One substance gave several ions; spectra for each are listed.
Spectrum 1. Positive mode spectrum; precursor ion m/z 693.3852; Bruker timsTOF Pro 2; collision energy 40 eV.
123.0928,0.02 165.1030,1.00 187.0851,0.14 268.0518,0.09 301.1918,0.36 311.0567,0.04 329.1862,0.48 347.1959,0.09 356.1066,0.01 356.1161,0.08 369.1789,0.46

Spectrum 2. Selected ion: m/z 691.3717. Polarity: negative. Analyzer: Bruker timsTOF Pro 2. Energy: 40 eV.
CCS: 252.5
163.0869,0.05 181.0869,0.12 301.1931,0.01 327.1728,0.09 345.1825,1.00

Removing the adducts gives 346.1890 from 693.3852 as [2M+H]+, 346.1895 from 691.3717 as [2M-H]-.
FORMULA	C19H26N2O4
FRAGMENTS	from the [2M+H]+ precursor, 347.1959 C19H27N2O4+, 329.1862 C19H25N2O3+, 301.1918 C18H25N2O2+, 187.0851 C11H11N2O+, 165.1030 C9H13N2O+
SMILES	CC(=O)Nc1cc(NC(=O)CC2(C(=O)O)CCCCCC2)ccc1C
